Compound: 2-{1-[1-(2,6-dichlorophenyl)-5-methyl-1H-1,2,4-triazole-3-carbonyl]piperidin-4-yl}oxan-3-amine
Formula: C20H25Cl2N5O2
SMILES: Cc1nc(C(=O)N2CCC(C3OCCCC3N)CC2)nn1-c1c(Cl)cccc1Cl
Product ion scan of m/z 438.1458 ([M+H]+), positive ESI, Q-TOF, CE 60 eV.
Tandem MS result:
s (above 30% of base peak) at m/z 253.989 [C10H6Cl2N3O+], 184.968.
m (5-30%) at m/z 212.962, 172.968, 132.961.
w (below 5%) at m/z 82.066 [C5H8N+], 71.050 [C4H7O+], 144.961 [C6H3Cl2+], 185.988, 91.055 [C7H7+], 105.071 [C8H9+], 79.055 [C6H7+].
CCS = 204.4
